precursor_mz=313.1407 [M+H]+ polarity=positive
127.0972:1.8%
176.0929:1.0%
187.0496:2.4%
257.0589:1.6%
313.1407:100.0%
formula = C15H16N6O2
precursor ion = C15H17N6O2+
groups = amide, furan, imidazole, pyrimidine
smiles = Cc1nccn1-c1cc(NCCNC(=O)c2ccco2)ncn1
instrument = Orbitrap ID-X
collision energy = NCE 20%
